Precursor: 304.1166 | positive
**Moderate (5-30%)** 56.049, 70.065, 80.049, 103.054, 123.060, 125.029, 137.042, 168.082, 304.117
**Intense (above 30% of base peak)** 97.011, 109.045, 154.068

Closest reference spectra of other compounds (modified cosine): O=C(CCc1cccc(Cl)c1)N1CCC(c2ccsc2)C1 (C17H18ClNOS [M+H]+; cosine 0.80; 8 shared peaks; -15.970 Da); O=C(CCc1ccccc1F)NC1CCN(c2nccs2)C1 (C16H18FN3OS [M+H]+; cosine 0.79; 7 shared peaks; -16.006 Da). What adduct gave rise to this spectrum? [M+H]+. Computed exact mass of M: 303.1093. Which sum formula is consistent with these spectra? C17H18FNOS. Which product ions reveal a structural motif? 109.045 = fluorobenzyl. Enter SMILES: O=C(CCc1ccccc1F)NCC1(c2ccsc2)CC1. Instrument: Orbitrap ID-X, MSn scans merged into one pseudo-MS2. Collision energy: merged NCE 15/20/40/60.
